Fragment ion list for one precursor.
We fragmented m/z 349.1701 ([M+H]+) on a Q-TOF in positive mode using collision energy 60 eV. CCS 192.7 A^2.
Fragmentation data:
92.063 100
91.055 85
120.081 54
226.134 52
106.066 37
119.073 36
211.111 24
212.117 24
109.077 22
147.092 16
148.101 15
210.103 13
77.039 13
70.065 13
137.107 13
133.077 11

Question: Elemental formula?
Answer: C17H24N4O2S
Question: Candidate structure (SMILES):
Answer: CCc1nn(C)c(CC)c1S(=O)(=O)Nc1ccc2c(c1)CN(C)C2
